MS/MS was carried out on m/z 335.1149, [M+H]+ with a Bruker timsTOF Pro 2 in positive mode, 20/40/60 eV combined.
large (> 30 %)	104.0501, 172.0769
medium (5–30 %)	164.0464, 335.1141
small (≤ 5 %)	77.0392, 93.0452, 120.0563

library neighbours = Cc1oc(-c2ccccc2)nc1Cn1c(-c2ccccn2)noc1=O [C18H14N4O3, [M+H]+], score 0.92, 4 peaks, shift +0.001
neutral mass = 334.1066
formula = C18H14N4O3
diagnostic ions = 77.0392 = phenyl
smiles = c1ccc(-c2noc(=O)n2Cc2nc(-c3ccccc3)oc2C)cn1
